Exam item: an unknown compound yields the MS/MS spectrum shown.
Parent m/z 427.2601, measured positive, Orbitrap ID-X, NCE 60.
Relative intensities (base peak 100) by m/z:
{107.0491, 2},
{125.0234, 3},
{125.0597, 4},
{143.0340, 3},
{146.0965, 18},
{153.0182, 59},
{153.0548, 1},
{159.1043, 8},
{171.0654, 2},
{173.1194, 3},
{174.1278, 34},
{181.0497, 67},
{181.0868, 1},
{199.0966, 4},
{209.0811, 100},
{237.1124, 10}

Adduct [M+H]+ -> M = 427.2601 - 1.0073 = 426.2528 Da
5 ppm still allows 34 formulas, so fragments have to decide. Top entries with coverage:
C22H35FN2O5 -0.4 ppm, 99%
C23H39O5P -1.6 ppm, 80%
C24H39ClO4 -2.0 ppm, 80%
C25H34N2O4 +2.3 ppm, 99%
C23H36F2N2OS +2.8 ppm, 97%
Candidate C25H34N2O4 preferred (+2.3 ppm, RDBE 10); candidates such as C22H35FN2O5 achieve the same coverage only with more heteroatom kinds.
Breaking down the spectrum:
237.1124 C13H17O4+, loss of C12H18N2
209.0811 C11H13O4+, loss of C14H22N2
174.1278 C12H16N+, loss of C13H19NO4
159.1043 C11H13N+, loss of C14H22NO4
146.0965 C10H12N+, loss of C15H23NO4
Pretty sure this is O=C(NCCc1ccc2c(c1)CCCN2C)c1cc(OCC)c(OCC)c(OCC)c1 - formula checks out as C25H34N2O4.
